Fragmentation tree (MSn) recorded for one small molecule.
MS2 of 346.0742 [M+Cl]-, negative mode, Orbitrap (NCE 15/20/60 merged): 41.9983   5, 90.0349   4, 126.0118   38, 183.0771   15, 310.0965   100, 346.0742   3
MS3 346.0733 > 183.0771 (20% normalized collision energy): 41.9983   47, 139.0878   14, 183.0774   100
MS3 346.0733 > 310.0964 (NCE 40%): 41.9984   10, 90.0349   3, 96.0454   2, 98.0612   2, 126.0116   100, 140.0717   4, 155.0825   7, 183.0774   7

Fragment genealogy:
C14H18Cl2N3O3- -(C6H7Cl2N)-> C8H11N2O3-
C14H18Cl2N3O3- -(ClH)-> C14H17ClN3O3-
Question: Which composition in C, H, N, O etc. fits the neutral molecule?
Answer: C14H18ClN3O3
Question: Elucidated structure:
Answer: NC(=O)C1(O)CCCN(CC(=O)Nc2ccccc2Cl)C1
